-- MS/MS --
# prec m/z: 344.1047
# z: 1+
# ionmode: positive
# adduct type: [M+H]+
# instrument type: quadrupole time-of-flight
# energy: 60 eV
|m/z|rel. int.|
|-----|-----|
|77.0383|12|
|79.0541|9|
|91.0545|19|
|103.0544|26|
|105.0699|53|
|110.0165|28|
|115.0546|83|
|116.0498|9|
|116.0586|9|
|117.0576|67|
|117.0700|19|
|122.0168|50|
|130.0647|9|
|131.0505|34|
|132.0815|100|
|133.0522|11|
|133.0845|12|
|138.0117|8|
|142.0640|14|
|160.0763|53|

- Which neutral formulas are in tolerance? C11H19ClF5NO3 (+0.2 ppm), C17H14FN3O4 (+1.7 ppm), C12H23ClFN3OS2 (+5.6 ppm), C9H19ClFN7O2S (-5.6 ppm), C25H13NO (-6.7 ppm); 79 CHNOPSFCl formulas within 10 ppm
- Formula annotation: C17H14FN3O4
- Major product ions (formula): 117.0700 C9H9+; 117.0576 C8H7N+; 115.0546 C9H7+; 105.0699 C8H9+; 103.0544 C8H7+
- Please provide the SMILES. CC(NC(=O)c1ccc([N+](=O)[O-])cc1F)c1ccc2c(c1)CC(=O)N2
